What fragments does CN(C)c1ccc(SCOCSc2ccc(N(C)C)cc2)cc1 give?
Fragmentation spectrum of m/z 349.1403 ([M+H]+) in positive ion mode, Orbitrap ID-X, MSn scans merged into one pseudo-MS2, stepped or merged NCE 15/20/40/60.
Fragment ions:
> 30 %: 120.0807 121.0885 152.0527 166.0683
5–30 %: 51.0229 65.0385 77.0385 95.0491 104.0494 105.0573 106.0651 107.0729 108.0806 122.0962 136.0215 151.0449
